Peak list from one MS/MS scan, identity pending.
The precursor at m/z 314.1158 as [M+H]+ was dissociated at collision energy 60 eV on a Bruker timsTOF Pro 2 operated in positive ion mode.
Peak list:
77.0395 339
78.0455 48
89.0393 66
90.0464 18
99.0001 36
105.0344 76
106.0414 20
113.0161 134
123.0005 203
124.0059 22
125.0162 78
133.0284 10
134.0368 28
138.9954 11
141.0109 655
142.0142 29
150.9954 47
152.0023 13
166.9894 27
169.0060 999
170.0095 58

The [M+H]+ assignment implies a neutral mass of 314.1158 - 1.0073 = 313.1085 Da.
Of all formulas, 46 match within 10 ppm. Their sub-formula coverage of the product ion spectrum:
C15H20ClNO4 +1.4 ppm, 93%
C14H20NO5P +2.0 ppm, 95%
C12H22F2NO2PS +2.7 ppm, 82%
C15H20ClNO4 and C14H20NO5P explain the fragments about equally well. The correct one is C15H20ClNO4 (+1.4 ppm, RDBE 6).
Top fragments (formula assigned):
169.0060 C8H6ClO2+, loss of C7H15NO2
150.9954 C8H4ClO+, loss of C7H17NO3
141.0109 C7H6ClO+, loss of C8H15NO3
125.0162 C7H6Cl+, loss of C8H15NO4; chlorobenzyl
123.0005 C7H4Cl+, loss of C8H17NO4
113.0161 C6H6Cl+, loss of C9H15NO4
105.0344 C7H5O+, loss of C8H16ClNO3; benzoyl
89.0393 C7H5+, loss of C8H16ClNO4
77.0395 C6H5+, loss of C9H16ClNO4; phenyl
Substructure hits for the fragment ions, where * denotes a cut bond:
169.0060 *Cc1cc(C(=O)O)ccc1Cl
150.9954 *Cc1cc(C(*)=O)ccc1Cl
141.0109 *C(=O)c1ccc(Cl)c(*)c1
125.0162 *Cc1cc(*)ccc1Cl
Answer: 4-chloro-3-{[2-(ethoxymethyl)morpholin-4-yl]methyl}benzoic acid; C15H20ClNO4; CCOCC1CN(Cc2cc(C(=O)O)ccc2Cl)CCO1
